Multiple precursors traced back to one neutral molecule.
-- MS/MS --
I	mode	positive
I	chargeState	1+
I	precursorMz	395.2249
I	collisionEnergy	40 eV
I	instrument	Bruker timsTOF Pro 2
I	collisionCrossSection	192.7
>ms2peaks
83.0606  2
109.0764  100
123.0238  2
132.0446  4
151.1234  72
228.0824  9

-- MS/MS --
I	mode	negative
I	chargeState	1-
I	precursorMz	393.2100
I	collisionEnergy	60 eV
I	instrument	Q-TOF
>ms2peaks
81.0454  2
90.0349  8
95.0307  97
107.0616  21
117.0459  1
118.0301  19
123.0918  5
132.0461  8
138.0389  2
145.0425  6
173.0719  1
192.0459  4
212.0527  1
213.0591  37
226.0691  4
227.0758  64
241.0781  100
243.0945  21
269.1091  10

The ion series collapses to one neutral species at 394.2176 from 395.2249 as [M+H]+; 394.2173 from 393.2100 as [M-H]-.
Question: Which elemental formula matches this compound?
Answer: C23H27FN4O
Question: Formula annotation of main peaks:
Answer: from the [M+H]+ precursor, 228.0824 C14H11FNO+, 151.1234 C9H15N2+, 132.0446 C8H6NO+, 109.0764 C6H9N2+
Question: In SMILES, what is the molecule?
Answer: Cc1c(C(C)NCc2cccc(NC(=O)c3ccc(F)cc3)c2)cnn1C(C)C
